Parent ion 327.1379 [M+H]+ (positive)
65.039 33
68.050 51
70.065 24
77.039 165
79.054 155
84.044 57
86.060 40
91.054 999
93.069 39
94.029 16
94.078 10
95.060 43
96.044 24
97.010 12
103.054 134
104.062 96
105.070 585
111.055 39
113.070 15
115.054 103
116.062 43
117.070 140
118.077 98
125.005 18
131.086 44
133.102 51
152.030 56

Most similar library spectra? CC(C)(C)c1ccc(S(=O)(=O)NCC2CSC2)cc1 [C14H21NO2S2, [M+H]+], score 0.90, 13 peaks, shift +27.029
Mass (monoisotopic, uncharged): 326.1300
Neutral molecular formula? C15H22N2O4S
Which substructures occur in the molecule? amide, alcohol, sulfonamide, benzene ring, pyrrolidine
Proposed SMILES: O=S(=O)(c1ccc(C(C)CC)cc1)N1CCC(O)(C(N)=O)C1
MS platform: Bruker timsTOF Pro 2
Collision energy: 60 eV
Collision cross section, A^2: 177.1
